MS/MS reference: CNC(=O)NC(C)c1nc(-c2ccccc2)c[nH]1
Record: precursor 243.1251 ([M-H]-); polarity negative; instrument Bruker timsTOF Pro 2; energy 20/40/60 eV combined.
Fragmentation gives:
<121.0299, 2.1>
<143.0617, 15.2> <C9H7N2->
<169.0798, 64.4> <C11H9N2->
<169.0892, 9.0>
<170.0741, 11.8> <C10H8N3->
<186.1036, 100.0>
Collision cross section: 159.4
